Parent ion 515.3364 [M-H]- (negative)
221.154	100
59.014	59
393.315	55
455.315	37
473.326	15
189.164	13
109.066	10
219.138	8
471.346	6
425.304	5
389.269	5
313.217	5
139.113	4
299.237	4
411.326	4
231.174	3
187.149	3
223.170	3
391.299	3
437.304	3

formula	C31H48O6
fragments	393.315 C28H41O-; 221.154 C14H21O2-; 59.014 C2H3O2-
np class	Terpenoids; Triterpenoids; Fusidane triterpenoids
smiles	CC(=O)OC1CC2(C)C(CC(O)C3C4(C)CCC(O)C(C)C4CCC32C)C1=C(CCC=C(C)C)C(=O)O
name	fusidic acid
reported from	Escherichia coli
instrument	Orbitrap ID-X
collision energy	30% (normalized)
